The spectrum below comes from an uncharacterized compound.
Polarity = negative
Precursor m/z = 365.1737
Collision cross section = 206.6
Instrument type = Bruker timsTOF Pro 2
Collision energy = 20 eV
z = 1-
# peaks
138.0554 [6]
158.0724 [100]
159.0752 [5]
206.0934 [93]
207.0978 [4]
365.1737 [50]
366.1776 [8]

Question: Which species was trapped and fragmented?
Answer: [M-H]-
Question: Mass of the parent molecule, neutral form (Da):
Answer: 366.1804
Question: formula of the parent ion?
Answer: C19H21N6O2-
Question: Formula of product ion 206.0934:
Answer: C10H12N3O2-
Question: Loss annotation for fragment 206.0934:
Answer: C9H9N3
Question: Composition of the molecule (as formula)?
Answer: C19H22N6O2
Question: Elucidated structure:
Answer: O=C(Cc1ccc(-n2cnnc2)cc1)NC1CC(Cn2cccn2)CC1O
